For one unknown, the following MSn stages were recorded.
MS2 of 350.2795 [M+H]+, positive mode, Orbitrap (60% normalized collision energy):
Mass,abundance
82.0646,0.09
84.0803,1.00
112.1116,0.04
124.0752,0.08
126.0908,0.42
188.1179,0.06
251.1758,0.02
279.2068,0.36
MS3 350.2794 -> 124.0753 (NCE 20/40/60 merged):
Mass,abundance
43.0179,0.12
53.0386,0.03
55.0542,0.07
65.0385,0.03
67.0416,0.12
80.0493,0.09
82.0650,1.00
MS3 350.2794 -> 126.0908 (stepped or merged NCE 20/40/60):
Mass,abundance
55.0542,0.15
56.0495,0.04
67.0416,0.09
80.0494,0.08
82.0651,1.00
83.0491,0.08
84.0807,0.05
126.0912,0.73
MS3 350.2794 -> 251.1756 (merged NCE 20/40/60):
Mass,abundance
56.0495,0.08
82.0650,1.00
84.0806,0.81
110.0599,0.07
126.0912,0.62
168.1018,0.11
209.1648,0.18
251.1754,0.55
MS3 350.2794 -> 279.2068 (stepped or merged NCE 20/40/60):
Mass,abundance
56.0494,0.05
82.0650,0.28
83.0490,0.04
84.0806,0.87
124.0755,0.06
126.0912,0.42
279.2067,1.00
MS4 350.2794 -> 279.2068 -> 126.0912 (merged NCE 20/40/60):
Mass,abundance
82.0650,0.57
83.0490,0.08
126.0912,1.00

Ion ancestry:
C20H36N3O2+ -(C13H26N2O)-> C7H10NO+
C20H36N3O2+ -(C13H24N2O)-> C7H12NO+
C20H36N3O2+ -(C6H13N)-> C14H23N2O2+
C20H36N3O2+ -(C4H9N)-> C16H27N2O2+ -(C9H15NO)-> C7H12NO+
Molecular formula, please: C20H35N3O2
Translate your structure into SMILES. CC(=O)N1CCC(CC(=O)N2CCCCC2CCN2CCCC2)CC1
Compound: 2-(1-ACETYLPIPERIDIN-4-YL)-1-{2-[2-(PYRROLIDIN-1-YL)ETHYL]PIPERIDIN-1-YL}ETHAN-1-ONE
